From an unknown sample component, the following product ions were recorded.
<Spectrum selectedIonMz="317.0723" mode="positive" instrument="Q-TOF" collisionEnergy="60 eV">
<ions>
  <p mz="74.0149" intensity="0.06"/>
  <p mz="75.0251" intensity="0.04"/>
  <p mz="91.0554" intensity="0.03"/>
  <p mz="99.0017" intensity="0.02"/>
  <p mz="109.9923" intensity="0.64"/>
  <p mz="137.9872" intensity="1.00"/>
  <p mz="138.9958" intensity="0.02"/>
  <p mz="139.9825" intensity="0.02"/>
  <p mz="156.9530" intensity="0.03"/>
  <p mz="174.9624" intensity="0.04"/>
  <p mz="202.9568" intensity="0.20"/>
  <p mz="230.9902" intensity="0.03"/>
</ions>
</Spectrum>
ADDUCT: [M+H]+
NEUTRAL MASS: 316.0648
PRECURSOR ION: C13H18ClN2O3S+
FRAGMENTS: 202.9568 C7H4ClO3S+; 137.9872 C7H3ClO+; 74.0149 C6H2+
FORMULA: C13H17ClN2O3S
RDBE: 6
GROUPS: amide, primary amine, benzene ring, pyrrolidine, aryl chloride
SMILES: CCS(=O)(=O)c1ccc(Cl)c(C(=O)N2CCC(N)C2)c1
